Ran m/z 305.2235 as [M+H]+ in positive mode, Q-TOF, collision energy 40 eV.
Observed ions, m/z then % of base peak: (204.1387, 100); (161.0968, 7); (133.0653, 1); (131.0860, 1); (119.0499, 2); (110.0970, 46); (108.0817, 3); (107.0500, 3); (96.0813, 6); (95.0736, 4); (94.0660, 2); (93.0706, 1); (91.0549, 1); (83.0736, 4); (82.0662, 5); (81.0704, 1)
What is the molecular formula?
C18H28N2O2
Molecular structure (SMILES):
CC(C)NC(=O)CCN1CCC(COc2ccccc2)CC1
